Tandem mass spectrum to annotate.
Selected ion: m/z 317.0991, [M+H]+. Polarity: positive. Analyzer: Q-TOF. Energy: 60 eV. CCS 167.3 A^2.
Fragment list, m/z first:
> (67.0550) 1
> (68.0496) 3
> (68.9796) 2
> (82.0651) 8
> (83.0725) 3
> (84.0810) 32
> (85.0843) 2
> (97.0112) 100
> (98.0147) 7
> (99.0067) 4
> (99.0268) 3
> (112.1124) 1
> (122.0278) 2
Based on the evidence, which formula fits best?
C13H20N2O3S2
Structure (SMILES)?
s1cccc1CC(=O)NC1CCN(S(=O)(=O)CC)CC1
